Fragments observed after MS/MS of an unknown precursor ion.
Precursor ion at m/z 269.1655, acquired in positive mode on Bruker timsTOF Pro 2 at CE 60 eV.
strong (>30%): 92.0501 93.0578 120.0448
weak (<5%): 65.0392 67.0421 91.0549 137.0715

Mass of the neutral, [M+H]+ basis: 269.1655 - 1.0073 = 268.1582 Da
Neutral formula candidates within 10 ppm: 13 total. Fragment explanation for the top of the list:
C14H21FN2O2 -1.8 ppm, 100%
C17H20N2O +2.5 ppm, 100%
C10H17FN8 +8.2 ppm, 100%
Both C17H20N2O and C10H17FN8 annotate the same product ions, yet the formula is C17H20N2O (+2.5 ppm, RDBE 9).
Assign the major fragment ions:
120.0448 C7H6NO+, loss of C10H15N
93.0578 C6H7N+, loss of C11H14NO
92.0501 C6H6N+, loss of C11H15NO
91.0549 C7H7+, loss of C10H14N2O; benzyl/tropylium
Portions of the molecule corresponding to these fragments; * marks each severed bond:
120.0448 *C(=O)Cc1cccnc1
93.0578 *Cc1cccnc1
92.0501 *Cc1cccnc1
91.0549 *Cc1ccccc1
Correct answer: n1cccc(CC(=O)NC(C)(C)Cc2ccccc2)c1 with formula C17H20N2O
